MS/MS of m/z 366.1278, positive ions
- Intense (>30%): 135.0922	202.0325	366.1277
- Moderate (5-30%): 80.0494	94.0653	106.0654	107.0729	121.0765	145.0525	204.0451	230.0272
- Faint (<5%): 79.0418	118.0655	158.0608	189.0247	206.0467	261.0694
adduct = [M+H]+
formula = C20H19N3O2S
fragments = 202.0325 C11H8NOS+; 135.0922 C8H11N2+; 80.0494 C5H6N+
rdbe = 13
name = 2-(2,3-dihydro-1-benzofuran-5-yl)-N-methyl-N-[1-(pyridin-4-yl)ethyl]-1,3-thiazole-5-carboxamide
smiles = CC(c1ccncc1)N(C)C(=O)c1cnc(-c2ccc3c(c2)CCO3)s1
instrument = Bruker timsTOF Pro 2
collision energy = 20/40/60 eV combined
ccs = 199.5
